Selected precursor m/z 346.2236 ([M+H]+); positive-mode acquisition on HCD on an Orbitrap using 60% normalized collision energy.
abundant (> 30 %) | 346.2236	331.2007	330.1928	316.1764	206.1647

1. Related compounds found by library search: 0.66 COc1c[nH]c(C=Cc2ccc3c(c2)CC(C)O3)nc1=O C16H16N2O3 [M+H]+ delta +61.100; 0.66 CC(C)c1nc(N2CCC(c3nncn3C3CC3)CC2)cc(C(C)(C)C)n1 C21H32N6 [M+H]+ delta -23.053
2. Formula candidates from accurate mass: C18H27N5O2 (-0.4 ppm), C18H35NOS2 (+0.9 ppm), C15H31ClF3N3 (+1.3 ppm); 10 CHNOPSFCl formulas within 5 ppm
3. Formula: C18H27N5O2
4. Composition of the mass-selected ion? C18H28N5O2+
5. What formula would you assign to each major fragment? 331.2007 C17H25N5O2+; 330.1928 C17H24N5O2+; 316.1764 C16H22N5O2+; 206.1647 C12H20N3+
6. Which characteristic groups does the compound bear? imide; urea; piperidine; pyrimidine
7. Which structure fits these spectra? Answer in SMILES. CC(C)c1nc(N2CCCC3(C2)NC(=O)NC3=O)cc(C(C)(C)C)n1
